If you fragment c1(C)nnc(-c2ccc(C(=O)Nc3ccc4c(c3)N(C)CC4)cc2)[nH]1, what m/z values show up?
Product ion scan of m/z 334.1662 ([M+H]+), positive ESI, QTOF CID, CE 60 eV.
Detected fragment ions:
186.0682 20 C10H8N3O+
158.0719 100 C9H8N3+
150.0908 3
149.1078 5 C9H13N2+
148.0762 5 C9H10NO+
133.0538 3
132.0812 6 C9H10N+
131.0746 3 C9H9N+
131.0603 10 C8H7N2+
130.0651 7 C9H8N+
117.0451 25 C7H5N2+
104.0501 4 C7H6N+
103.0542 7 C8H7+
90.0344 28 C6H4N+
77.0393 3 C6H5+
